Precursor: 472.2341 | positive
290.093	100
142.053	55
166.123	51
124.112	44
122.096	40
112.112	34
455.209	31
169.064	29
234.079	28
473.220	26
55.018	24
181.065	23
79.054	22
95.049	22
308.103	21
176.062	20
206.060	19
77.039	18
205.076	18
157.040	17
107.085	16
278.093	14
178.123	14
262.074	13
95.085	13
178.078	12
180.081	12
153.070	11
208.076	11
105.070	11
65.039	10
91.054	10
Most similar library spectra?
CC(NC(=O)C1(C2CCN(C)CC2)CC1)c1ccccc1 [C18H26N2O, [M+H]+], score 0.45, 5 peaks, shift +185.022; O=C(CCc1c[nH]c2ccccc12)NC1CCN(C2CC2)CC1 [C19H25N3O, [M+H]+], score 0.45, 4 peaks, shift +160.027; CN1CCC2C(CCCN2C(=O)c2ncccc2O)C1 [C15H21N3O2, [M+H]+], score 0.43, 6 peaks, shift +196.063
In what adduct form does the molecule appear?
[M+H]+
Which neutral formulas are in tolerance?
C27H29N5O3 (-0.5 ppm), C21H34ClF4N3O2 (-1.6 ppm), C18H35ClFN5O6 (+1.8 ppm), C25H34N3O4P (-4.0 ppm); 72 CHNOPSFCl formulas within 5 ppm
Which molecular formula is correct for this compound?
C27H29N5O3
Which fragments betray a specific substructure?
77.039 = phenyl
Proper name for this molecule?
Zanubrutinib
Suggested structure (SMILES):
C=CC(=O)N1CCC(C2CCNc3c(C(N)=O)c(-c4ccc(Oc5ccccc5)cc4)nn32)CC1
MS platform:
Orbitrap ID-X, MSn scans merged into one pseudo-MS2
Collision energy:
merged NCE 20/40/45/60
